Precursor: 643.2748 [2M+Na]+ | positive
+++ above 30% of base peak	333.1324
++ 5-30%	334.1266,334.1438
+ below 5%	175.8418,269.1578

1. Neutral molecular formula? C17H18N4O2
2. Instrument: Bruker timsTOF Pro 2
3. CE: 60 eV
4. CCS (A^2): 245.1
